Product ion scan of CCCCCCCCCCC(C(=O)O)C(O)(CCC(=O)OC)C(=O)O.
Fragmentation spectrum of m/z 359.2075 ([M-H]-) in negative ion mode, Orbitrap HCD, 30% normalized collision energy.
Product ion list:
- DOMINANT: 159.0297; 239.2007; 265.1795
- INTERMEDIATE: 83.0138; 127.0036; 221.1903; 237.1850; 255.1953; 283.1899; 327.1792
- MINOR: 87.0451; 145.0142
